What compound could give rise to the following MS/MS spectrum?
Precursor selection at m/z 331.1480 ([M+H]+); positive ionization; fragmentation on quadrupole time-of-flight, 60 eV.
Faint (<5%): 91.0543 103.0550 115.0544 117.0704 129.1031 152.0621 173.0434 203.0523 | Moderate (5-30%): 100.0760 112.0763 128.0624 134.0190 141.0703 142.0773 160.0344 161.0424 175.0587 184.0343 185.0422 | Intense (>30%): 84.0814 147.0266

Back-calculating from [M+H]+, 331.1480 - 1.0073 yields a neutral mass of 330.1407 Da.
57 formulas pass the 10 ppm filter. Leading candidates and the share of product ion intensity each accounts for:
C18H22N2O2S +1.6 ppm, 100%
C10H18N8O5 +2.1 ppm, 92%
C8H20F2N8O2S +2.8 ppm, 92%
C15H20F2N2O4 +4.9 ppm, 88%
C11H19FN8OS +6.3 ppm, 100%
Tie-break: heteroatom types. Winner C18H22N2O2S (+1.6 ppm, RDBE 9); runner-up C11H19FN8OS needs more element kinds.
Subformula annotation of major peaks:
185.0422 C12H9S+, loss of C6H14N2O2
184.0343 C12H8S+, loss of C6H15N2O2
147.0266 C9H7S+, loss of C9H16N2O2
112.0763 C6H10NO+, loss of C12H13NOS
84.0814 C5H10N+, loss of C13H13NO2S; tetrahydropyridinium (piperidine type)
Assign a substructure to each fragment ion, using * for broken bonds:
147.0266 *Cc1csc2ccccc12
84.0814 *C1CCCN(*)C1
Spectrum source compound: N1(C(=O)CCCc2csc3ccccc23)CCCC(C(N)=O)C1, C18H22N2O2S.
Stereoisomers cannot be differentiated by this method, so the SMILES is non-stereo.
